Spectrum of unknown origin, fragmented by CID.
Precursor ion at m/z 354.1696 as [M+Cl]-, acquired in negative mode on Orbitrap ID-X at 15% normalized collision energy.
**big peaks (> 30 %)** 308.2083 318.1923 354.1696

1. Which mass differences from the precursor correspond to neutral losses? ClH (hydrogen chloride) to 318.1923
2. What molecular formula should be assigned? C16H25N5O2
3. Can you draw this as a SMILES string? CC(C)n1c(NC2CCCCC2)nc2c1c(=O)n(C)c(=O)n2C
